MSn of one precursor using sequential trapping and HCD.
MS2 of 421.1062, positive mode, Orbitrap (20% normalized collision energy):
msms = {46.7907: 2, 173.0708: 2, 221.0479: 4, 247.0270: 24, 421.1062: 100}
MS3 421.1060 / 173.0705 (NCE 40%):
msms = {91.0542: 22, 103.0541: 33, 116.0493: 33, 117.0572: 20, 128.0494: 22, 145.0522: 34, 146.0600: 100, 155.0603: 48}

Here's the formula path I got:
C22H18ClN4O3+, minus C12H9ClN2O2 gives C10H9N2O+
Precursor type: [M+H]+
State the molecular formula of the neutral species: C22H17ClN4O3
Predicted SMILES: Cn1nc(CC(=O)Nc2ccc(Oc3ccncc3)c(Cl)c2)c2ccccc2c1=O
So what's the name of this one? N-[3-chloro-4-(pyridin-4-yloxy)phenyl]-2-(3-methyl-4-oxo-3,4-dihydrophthalazin-1-yl)acetamide
